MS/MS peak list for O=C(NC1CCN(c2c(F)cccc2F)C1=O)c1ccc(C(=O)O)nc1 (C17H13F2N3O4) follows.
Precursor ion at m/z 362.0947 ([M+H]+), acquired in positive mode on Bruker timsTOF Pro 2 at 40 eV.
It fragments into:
m/z 78.0349; 58 | 106.0294; 61 | 140.0315; 118 <C7H4F2N+> | 142.0471; 255 <C7H6F2N+> | 147.0558; 85 <C8H7N2O+> | 150.0192; 27 | 159.0556; 30 <C9H7N2O+> | 161.0717; 28 | 168.0627; 110 <C9H8F2N+> | 175.0509; 42 | 194.0418; 86 <C10H6F2NO+> | 195.0735; 152 <C10H9F2N2+> | 196.0581; 599 <C10H8F2NO+> | 211.0683; 561 <C10H9F2N2O+> | 239.0632; 1000 <C11H9F2N2O2+> | 316.0907; 188 <C16H12F2N3O2+>
Collision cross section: 190.1
